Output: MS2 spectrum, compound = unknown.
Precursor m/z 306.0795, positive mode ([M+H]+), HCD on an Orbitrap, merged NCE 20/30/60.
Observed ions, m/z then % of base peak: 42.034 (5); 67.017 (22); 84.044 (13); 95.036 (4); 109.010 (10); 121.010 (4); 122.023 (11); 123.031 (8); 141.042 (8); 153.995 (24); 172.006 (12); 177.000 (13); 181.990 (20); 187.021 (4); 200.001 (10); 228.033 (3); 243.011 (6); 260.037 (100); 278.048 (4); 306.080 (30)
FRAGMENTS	260.037 C13H10NO3S+, 200.001 C7H6NO4S+, 181.990 C7H4NO3S+, 172.006 C6H6NO3S+, 153.995 C6H4NO2S+, 141.042 C6H7NO3+, 122.023 C6H4NO2+, 109.010 C6H5S+
FORMULA	C15H15NO4S
SMILES	CCOC(=O)c1c(C)[nH]c(=O)c(Sc2ccccc2)c1O
